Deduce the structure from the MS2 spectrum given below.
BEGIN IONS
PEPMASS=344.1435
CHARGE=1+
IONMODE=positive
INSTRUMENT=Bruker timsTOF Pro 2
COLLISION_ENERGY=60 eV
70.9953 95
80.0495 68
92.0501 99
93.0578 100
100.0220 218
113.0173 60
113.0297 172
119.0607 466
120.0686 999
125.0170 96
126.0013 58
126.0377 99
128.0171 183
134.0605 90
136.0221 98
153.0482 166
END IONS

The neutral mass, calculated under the [M+H]+ assumption, is 344.1435 - 1.0073 = 343.1362 Da.
Of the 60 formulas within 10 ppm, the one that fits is C18H21N3O2S (+2.3 ppm, RDBE 10).
Key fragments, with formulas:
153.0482 C7H9N2S+, loss of C11H13NO2
136.0221 C7H6NS+, loss of C11H16N2O2
134.0605 C8H8NO+, loss of C10H14N2OS
125.0170 C5H5N2S+, loss of C13H17NO2
100.0220 C4H6NS+, loss of C14H16N2O2
93.0578 C6H7N+, loss of C12H15N2O2S
92.0501 C6H6N+, loss of C12H16N2O2S
Pieces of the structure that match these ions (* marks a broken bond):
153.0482 *Cc1csc(N(*)C2CC2)n1
134.0605 *C1COc2ccccc2N1*
100.0220 *Cc1csc(*)n1
Formula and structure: C18H21N3O2S; C1Oc2ccccc2N(Cc2csc(N(C(C)=O)C3CC3)n2)C1C
